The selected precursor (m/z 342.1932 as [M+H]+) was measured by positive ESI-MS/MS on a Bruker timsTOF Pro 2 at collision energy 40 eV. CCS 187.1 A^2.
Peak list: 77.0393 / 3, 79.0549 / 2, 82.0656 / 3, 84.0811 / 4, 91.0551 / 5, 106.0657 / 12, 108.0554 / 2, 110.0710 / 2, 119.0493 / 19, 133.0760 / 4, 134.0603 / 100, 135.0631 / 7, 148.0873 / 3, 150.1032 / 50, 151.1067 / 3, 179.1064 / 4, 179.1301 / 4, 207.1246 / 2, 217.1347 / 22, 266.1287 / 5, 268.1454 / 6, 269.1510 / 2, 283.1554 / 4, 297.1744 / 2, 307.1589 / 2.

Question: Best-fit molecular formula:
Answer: C18H23N5O2
Question: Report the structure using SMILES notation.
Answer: CN(Cc1cccc(C(N)=O)c1)C1CCCN(c2cnn(C)c2)C1=O
